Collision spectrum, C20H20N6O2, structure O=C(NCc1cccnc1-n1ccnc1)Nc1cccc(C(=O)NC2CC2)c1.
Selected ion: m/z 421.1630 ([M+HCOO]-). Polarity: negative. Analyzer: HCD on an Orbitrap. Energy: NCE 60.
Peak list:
175.0870, int 100
144.0561, int 31
92.0501, int 24
67.0296, int 21
41.9981, int 15
148.0761, int 7
44.9977, int 5
93.0453, int 4
